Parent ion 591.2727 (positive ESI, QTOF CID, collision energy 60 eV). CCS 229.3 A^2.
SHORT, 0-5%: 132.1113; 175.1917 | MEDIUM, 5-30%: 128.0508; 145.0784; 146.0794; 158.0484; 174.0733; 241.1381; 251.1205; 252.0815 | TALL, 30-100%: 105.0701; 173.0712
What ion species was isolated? [2M+H]+
Formula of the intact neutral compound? C17H17N3O2
Formula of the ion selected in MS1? C34H35N6O4+
Predicted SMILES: Cc1ccc(Cc2noc(-c3noc4c3CCCC4)n2)cc1
